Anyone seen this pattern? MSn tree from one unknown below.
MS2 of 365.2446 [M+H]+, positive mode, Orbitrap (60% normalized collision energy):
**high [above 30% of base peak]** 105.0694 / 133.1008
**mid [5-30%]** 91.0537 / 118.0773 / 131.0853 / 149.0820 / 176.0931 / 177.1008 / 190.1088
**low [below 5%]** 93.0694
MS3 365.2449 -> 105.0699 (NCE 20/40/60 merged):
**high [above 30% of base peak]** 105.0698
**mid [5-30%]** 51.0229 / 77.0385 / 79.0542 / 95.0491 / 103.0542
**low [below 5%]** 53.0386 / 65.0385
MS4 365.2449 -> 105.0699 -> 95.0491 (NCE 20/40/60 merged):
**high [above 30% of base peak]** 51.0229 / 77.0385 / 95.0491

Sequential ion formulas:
C21H29N6+ -(C13H20N6)-> C8H9+
1. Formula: C21H28N6
2. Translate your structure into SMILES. C(C)c1nnc2cc(N3CCN(Cc4ccc(C(C)C)cc4)CC3)cnn12
